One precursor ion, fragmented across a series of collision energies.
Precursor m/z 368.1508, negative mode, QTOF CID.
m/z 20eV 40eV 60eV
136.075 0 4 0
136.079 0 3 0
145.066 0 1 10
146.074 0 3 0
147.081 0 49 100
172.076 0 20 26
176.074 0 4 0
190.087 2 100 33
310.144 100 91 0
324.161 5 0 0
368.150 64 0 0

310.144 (C19H20NO3-) dominates at low energy and 147.081 (C10H11O-) at high energy.
Q: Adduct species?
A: [M-H]-
Q: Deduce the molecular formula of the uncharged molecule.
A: C21H23NO5
Q: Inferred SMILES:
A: O=C(NCCc1ccc(OCC(=O)O)cc1)C1Cc2cc(C)c(C)cc2O1
